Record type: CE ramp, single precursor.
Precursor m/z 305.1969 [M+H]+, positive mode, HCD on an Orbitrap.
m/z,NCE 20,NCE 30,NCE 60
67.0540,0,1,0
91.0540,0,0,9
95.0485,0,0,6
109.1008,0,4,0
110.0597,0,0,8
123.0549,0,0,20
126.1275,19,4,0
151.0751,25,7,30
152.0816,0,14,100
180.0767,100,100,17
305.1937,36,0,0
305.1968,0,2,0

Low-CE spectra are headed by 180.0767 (C8H10N3O2+); high-CE spectra are headed by 152.0816 (C7H10N3O+).
{"fragments": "180.0767 C8H10N3O2+, 152.0816 C7H10N3O+, 126.1275 C8H16N+, 123.0549 C6H7N2O+", "formula": "C16H24N4O2", "smiles": "CCc1cc(=O)n(CC(=O)NCCC2=CCCCC2)c(N)n1"}
